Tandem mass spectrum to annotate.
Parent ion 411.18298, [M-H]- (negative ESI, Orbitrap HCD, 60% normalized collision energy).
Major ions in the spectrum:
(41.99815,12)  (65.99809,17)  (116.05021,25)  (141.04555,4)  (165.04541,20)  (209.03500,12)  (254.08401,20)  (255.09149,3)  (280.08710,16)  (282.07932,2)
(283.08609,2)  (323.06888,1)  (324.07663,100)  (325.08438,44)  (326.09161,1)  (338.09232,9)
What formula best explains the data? C25H24N4O2. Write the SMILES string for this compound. CN(C)CCCn1cc(C2=C(c3c[nH]c4ccccc34)C(=O)NC2=O)c2ccccc21. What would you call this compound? bisindolylmaleimide i.
